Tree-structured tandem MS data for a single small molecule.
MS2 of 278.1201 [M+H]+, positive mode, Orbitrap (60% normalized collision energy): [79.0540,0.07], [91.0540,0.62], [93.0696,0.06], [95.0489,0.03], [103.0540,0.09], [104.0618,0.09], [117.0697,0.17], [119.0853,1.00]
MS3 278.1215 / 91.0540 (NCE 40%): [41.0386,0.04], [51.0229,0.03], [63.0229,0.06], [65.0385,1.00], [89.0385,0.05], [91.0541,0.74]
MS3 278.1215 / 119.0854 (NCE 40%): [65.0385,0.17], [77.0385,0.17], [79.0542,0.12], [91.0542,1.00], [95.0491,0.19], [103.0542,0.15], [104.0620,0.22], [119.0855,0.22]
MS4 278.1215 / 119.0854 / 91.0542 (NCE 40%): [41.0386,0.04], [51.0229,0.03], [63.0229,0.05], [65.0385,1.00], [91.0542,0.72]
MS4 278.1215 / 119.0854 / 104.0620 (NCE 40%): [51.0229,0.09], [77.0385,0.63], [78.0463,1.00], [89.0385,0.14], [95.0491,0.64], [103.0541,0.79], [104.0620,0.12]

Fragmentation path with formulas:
C15H20NO2S+, minus C6H9NO2S gives C9H11+, minus C2H4 gives C7H7+
C15H20NO2S+, minus C6H9NO2S gives C9H11+, minus CH3 gives C8H8+
formula	C15H19NO2S
smiles	Cc1cc(C)c(S(=O)(=O)n2cc(C)cc2C)c(C)c1
